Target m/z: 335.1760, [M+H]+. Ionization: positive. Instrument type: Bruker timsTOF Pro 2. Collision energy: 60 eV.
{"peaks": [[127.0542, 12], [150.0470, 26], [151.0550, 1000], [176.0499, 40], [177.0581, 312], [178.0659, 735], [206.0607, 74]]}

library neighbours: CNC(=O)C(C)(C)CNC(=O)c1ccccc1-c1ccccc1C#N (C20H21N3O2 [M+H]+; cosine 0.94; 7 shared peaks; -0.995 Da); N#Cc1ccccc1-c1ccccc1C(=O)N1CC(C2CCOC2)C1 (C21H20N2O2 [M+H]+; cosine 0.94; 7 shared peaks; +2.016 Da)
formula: C21H22N2O2
precursor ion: C21H23N2O2+
smiles: c1(-c2ccccc2C#N)ccccc1C(=O)N1CCC(OCC)CC1
